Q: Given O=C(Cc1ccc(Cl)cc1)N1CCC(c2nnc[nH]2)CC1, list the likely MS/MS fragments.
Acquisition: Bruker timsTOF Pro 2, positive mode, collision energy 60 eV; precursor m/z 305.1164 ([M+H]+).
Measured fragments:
**strong** 125.016 [C7H6Cl+]
**medium** 82.066 [C5H8N+], 89.039 [C7H5+], 96.057 [C4H6N3+], 99.000, 108.056 [C5H6N3+], 110.071 [C5H8N3+], 124.088 [C6H10N3+], 136.087 [C7H10N3+], 151.098 [C7H11N4+], 153.115 [C7H13N4+]
**weak** 82.040 [C3H4N3+], 92.050 [C6H6N+], 109.076 [C6H9N2+], 121.065 [C8H9O+], 123.067 [C5H7N4+]
